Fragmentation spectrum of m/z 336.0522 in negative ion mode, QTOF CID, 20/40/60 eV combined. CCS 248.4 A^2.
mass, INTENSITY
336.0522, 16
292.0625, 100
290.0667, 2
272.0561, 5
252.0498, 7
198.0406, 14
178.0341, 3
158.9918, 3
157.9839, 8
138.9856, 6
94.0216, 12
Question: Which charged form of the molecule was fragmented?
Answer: [M-H]-
Question: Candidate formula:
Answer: C13H14F3NO4S
Question: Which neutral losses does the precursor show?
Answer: CO2 (carbon dioxide) to 292.0625
Question: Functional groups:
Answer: carboxylic acid, sulfonamide, benzene ring, aryl fluoride
Question: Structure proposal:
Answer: CC1(CC(F)F)CN(S(=O)(=O)c2ccc(C(=O)O)cc2F)C1
Question: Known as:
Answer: 4-{[3-(2,2-difluoroethyl)-3-methylazetidin-1-yl]sulfonyl}-3-fluorobenzoic acid
